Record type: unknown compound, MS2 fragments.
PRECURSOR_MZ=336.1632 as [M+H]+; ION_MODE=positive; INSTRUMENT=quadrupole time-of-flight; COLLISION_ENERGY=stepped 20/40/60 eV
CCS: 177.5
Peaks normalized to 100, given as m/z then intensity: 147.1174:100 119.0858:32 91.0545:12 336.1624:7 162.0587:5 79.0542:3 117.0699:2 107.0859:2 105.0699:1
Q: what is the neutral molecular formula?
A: C18H25NO3S
Q: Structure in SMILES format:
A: CCc1ccc(C(C)(C)C(=O)N2CC3CS(=O)(=O)CC3C2)cc1
